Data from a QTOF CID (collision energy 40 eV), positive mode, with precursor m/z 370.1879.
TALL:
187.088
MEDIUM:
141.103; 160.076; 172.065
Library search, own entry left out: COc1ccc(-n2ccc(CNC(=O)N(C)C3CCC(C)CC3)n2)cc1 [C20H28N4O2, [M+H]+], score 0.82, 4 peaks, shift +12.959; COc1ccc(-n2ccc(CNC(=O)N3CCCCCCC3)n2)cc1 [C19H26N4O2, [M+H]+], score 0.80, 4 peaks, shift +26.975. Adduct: [M+H]+. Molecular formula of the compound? C19H23N5O3. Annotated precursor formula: C19H24N5O3+. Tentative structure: COc1ccc(-n2ccc(CNC(=O)N3CCC4(CNC(=O)C4)C3)n2)cc1.
